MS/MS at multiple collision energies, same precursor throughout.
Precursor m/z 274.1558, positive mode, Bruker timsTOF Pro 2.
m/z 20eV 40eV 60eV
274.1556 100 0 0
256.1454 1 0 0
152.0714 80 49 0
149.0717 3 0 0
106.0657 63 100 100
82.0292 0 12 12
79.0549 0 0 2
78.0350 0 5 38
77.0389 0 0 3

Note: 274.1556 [C15H20N3O2+] is the top peak at low CE, replaced by 106.0657 [C7H8N+] once the energy is high.
Name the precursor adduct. [M+H]+
Best-fit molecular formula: C15H19N3O2
Report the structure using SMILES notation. Cc1noc(C(C)C)c1C(=O)NCCc1ccccn1
